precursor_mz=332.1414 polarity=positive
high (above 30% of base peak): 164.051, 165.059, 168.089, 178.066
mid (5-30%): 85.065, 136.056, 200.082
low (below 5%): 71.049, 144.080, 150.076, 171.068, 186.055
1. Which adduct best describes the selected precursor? [M+H]+
2. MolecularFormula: C17H18FN3O3
3. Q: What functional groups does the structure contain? benzene ring; indole; aryl fluoride
4. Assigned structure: n1nc(C2CCCOC2)oc1COc1ccc2[nH]c(C)cc2c1F
5. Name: 4-fluoro-2-methyl-5-{[5-(oxan-3-yl)-1,3,4-oxadiazol-2-yl]methoxy}-1H-indole
6. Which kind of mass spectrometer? Bruker timsTOF Pro 2
7. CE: 40 eV
8. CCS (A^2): 177.8
